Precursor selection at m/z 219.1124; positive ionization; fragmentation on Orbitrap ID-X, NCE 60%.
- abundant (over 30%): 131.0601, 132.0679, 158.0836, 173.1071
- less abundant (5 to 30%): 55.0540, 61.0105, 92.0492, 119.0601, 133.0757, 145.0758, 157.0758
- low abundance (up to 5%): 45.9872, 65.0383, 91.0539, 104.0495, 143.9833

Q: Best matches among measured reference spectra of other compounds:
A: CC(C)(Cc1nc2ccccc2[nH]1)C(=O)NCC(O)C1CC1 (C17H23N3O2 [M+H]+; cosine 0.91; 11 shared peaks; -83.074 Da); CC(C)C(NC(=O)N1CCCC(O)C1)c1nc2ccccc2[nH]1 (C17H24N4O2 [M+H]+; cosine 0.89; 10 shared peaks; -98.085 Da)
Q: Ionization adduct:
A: [M+H]+
Q: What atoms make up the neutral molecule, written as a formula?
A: C12H14N2O2
Q: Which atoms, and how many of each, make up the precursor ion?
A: C12H15N2O2+
Q: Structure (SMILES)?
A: CC(C)(Cc1nc2ccccc2[nH]1)C(=O)O
